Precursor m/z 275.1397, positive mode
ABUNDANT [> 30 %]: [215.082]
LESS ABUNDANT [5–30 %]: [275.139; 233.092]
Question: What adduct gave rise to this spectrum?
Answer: [M+H]+
Question: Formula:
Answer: C15H18N2O3
Question: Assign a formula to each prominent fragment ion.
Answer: 233.092 C12H13N2O3+; 215.082 C12H11N2O2+
Question: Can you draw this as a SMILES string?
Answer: c1(C(=O)OCCC)nc(-c2cccc(OC)c2)[nH]c1C
Question: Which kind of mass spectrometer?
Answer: Bruker timsTOF Pro 2
Question: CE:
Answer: 20 eV
